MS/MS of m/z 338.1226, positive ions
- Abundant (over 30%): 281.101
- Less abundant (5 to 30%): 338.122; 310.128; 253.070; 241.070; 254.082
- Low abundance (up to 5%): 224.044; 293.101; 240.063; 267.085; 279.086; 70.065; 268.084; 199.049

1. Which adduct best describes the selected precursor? [M+H]+
2. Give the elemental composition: C15H14F3N5O
3. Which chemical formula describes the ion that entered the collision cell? C15H15F3N5O+
4. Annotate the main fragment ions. 310.128 C14H15F3N5+; 281.101 C13H12F3N4+; 253.070 C11H8F3N4+
5. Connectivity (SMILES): CC1CN(c2cc(C(F)(F)F)nc(-c3cccnc3)n2)CC(=O)N1
6. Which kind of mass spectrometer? Bruker timsTOF Pro 2
7. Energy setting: 40 eV
8. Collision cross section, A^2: 182.2
